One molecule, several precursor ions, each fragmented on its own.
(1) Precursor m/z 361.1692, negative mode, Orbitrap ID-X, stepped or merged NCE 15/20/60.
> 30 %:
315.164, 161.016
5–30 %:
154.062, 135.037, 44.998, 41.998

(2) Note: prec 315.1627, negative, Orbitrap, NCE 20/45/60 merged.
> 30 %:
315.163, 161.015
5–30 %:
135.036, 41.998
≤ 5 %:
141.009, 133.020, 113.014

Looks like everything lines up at 316.1710 from 361.1692 as [M+HCOO]-, 316.1700 from 315.1627 as [M-H]- neutral.
From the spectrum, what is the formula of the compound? C17H21FN4O. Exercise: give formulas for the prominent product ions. from the [M-H]- precursor, 161.015 C8H2FN2O-; 135.036 C7H4FN2-; 133.020 C7H2FN2-; 113.014 C7HN2-; 41.998 CNO-. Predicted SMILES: N#Cc1cc(NC(=O)N2CCC(CN3CCCC3)C2)ccc1F.
